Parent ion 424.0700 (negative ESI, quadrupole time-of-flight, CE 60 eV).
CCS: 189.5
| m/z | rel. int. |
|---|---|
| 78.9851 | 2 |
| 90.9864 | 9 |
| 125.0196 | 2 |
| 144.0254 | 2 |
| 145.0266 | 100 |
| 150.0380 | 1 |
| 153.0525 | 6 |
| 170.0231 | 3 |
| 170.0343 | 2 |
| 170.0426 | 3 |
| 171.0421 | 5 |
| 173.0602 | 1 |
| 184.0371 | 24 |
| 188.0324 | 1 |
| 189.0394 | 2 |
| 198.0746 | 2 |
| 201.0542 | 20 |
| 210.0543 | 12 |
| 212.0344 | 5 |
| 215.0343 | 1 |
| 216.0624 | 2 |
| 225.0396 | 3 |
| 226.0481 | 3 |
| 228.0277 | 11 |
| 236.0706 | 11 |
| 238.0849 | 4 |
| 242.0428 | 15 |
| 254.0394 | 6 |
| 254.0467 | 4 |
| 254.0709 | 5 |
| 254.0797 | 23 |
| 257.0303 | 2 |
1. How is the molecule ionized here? [M+HCOO]-
2. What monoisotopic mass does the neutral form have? 379.0701
3. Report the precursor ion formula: C16H17F3NO7S-
4. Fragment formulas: 254.0797 C13H11F3NO-, 228.0277 C10H5F3NO2-, 210.0543 C11H7F3N-, 184.0371 C9H5F3N-, 145.0266 C7H4F3-
5. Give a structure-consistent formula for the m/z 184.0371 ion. C9H5F3N-
6. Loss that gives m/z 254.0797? C3H6O6S
7. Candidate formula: C15H16F3NO5S
8. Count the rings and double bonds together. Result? 7
9. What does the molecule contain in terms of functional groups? ester; amide; sulfone; methoxy; benzene ring; trifluoromethyl
10. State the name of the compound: methyl 1,1-dioxo-4-[4-(trifluoromethyl)benzamido]-1lambda6-thiane-4-carboxylate
11. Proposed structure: COC(=O)C1(NC(=O)c2ccc(C(F)(F)F)cc2)CCS(=O)(=O)CC1
